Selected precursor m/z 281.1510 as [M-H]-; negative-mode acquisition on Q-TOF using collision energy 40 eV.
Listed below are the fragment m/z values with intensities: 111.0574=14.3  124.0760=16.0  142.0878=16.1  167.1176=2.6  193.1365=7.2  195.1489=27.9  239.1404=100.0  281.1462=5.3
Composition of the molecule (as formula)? C14H22N2O4. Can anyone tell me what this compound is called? 4-(1-acetylpyrrolidine-2-amido)cyclohexane-1-carboxylic acid. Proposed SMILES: C1CC(C(=O)O)CCC1NC(=O)C1CCCN1C(C)=O.
